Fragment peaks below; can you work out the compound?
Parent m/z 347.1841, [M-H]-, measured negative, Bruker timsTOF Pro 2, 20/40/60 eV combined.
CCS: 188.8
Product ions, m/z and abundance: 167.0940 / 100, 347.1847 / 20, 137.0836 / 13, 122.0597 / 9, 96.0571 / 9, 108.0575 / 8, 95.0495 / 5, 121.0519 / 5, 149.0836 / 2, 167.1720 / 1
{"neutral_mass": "348.1910", "precursor_ion": "C16H23N6O3-", "fragments": "167.0940 C7H11N4O-, 137.0836 C6H9N4-, 122.0597 C7H8NO-", "formula": "C16H24N6O3", "rdbe": "8", "groups": "amide; morpholine", "smiles": "Cc1n[nH]c(C2CN(C(=O)CCCc3nc(C(C)C)no3)CCO2)n1"}
